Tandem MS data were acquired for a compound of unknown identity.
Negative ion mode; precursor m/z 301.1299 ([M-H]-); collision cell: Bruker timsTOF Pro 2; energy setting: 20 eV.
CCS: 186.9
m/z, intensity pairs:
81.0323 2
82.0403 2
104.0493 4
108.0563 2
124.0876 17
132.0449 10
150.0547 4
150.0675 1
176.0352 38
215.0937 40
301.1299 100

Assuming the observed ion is [M-H]-, M is 301.1299 + 1.0073 = 302.1372 Da.
Candidate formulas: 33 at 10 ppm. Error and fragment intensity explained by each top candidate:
C10H19ClN8O +0.5 ppm, 100%
C15H26O2S2 -0.8 ppm, 86%
C9H19N8O2P +1.1 ppm, 100%
C15H18N4O3 -2.4 ppm, 100%
Parsimony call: C15H18N4O3 (-2.4 ppm, RDBE 9) beats C10H19ClN8O, which covers the fragments equally but needs more heteroatom kinds.
What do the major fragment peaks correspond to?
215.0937 C11H11N4O-, loss of C4H6O2
176.0352 C9H6NO3-, loss of C6H11N3
150.0547 C8H8NO2-, loss of C7H9N3O
132.0449 C8H6NO-, loss of C7H11N3O2
124.0876 C6H10N3-, loss of C9H7NO3
Substructures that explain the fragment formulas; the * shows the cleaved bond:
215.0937 *c1cccc(CNC(=O)Nc2cnn(*)c2)c1
176.0352 *C(=O)NCc1cccc(C(=O)O)c1
150.0547 *NCc1cccc(C(=O)O)c1
124.0876 *Nc1cnn(C(C)C)c1
Answer: C15H18N4O3, n1cc(NC(=O)NCc2cccc(C(=O)O)c2)cn1C(C)C
Remember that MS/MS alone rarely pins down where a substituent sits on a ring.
